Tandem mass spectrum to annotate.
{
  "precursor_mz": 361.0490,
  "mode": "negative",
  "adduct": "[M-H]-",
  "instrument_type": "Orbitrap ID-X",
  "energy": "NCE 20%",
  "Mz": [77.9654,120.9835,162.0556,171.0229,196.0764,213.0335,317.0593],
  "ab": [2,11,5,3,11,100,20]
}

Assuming [M-H]-, subtracting the adduct gives 361.0490 + 1.0073 = 362.0563 Da for the neutral.
Of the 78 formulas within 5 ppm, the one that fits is C16H14N2O6S (-2.7 ppm, RDBE 11).
What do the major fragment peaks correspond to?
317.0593 C15H13N2O4S-, loss of carbon dioxide (CO2)
213.0335 C8H9N2O3S-, loss of C8H4O3
196.0764 C13H10NO-, loss of C3H3NO5S
120.9835 C2H3NO3S-, loss of C14H10NO3
Answer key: Phthalylsulfacetamide (C16H14N2O6S); SMILES CC(=O)NS(=O)(=O)c1ccc(NC(=O)c2ccccc2C(=O)O)cc1
Compound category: Benzenoids > Benzene and substituted derivatives > Anilides
